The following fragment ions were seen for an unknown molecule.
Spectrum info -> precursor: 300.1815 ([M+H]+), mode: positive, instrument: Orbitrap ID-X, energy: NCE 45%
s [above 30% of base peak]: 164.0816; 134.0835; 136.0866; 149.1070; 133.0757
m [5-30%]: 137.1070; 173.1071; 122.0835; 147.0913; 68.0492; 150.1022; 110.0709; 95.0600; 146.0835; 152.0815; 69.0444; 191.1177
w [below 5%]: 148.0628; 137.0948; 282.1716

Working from [M+H]+: M = 300.1815 - 1.0073 = 299.1742 Da.
Mass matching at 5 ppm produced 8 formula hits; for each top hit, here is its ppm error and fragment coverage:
C16H21N5O -1.3 ppm, 99%
C8H23ClFN9 -2.3 ppm, 56%
C11H21F4N5 +3.1 ppm, 22%
Top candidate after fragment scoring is C16H21N5O at -1.3 ppm with RDBE 9.
Identify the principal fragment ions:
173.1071 C11H13N2+, loss of C5H9N3O
164.0816 C8H10N3O+, loss of C8H12N2
149.1070 C9H13N2+, loss of C7H9N3O
147.0913 C9H11N2+, loss of C7H11N3O
137.1070 C8H13N2+, loss of C8H9N3O
136.0866 C7H10N3+, loss of C9H12N2O
134.0835 C8H10N2+, loss of C8H12N3O
133.0757 C8H9N2+, loss of C8H13N3O
122.0835 C7H10N2+, loss of C9H12N3O
Identified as n1c(C)nn2c1CCC(C(=O)Nc1ccccc1N(C)C)C2 (molecular formula C16H21N5O).
Stereochemistry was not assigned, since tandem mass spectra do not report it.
